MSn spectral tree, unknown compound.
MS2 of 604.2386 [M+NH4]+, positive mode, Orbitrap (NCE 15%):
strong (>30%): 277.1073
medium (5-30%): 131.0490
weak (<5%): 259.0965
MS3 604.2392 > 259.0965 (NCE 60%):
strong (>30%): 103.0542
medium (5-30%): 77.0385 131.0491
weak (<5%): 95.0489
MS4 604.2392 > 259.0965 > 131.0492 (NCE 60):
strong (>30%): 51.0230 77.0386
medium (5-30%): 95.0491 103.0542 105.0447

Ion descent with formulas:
C30H38NO12+ -(C15H23NO8)-> C15H15O4+ -(C6H8O3)-> C9H7O+
1. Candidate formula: C30H34O12
2. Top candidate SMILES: CC1OC(OCC2OC(OC(=O)C=Cc3ccccc3)C(O)C(O)C2O)C(O)C(OC(=O)C=Cc2ccccc2)C1O
